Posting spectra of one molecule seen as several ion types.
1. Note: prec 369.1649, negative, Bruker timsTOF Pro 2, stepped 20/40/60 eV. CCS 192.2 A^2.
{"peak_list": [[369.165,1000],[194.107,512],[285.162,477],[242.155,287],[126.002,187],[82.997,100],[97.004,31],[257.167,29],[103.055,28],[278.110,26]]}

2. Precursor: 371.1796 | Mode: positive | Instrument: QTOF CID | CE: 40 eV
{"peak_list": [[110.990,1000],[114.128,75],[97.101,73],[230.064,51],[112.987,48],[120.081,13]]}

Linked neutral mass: 370.1722 from 369.1649 as [M-H]-, 370.1723 from 371.1796 as [M+H]+
Formula	C21H26N2O2S
Fragments	from the [M-H]- precursor, 285.162 C17H21N2O2-, 242.155 C16H20NO-, 194.107 C10H14N2O2-, 126.002 C5H4NOS-, 82.997 C4H3S-
Smiles	O=C(NC(Cc1ccccc1)C(=O)NCC1CCCCC1)c1cccs1
